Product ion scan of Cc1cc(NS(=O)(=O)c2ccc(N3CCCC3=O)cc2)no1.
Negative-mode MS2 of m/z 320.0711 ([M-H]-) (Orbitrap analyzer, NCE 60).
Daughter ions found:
(224.0379 21%)(C10H10NO3S-)  (176.0710 9%)  (160.0760 100%)(C10H10NO-)  (63.9619 14%)(O2S-)
